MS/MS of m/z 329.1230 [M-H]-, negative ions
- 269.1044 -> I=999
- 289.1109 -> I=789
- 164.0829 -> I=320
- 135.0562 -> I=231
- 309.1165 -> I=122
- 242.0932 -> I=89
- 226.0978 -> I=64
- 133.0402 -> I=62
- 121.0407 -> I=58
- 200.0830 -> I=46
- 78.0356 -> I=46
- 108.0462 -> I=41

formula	C14H17F3N4O2
fragments	309.1165 C14H15F2N4O2-; 289.1109 C14H14FN4O2-; 269.1044 C14H13N4O2-; 242.0932 C13H12N3O2-; 226.0978 C13H12N3O-; 164.0829 C8H10N3O-; 135.0562 C7H7N2O-; 133.0402 C7H5N2O-
smiles	NC(=O)C1CN(CC(=O)NCc2cccnc2)CC1C(F)(F)F
instrument	Bruker timsTOF Pro 2
collision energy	20/40/60 eV combined
ccs	170.6
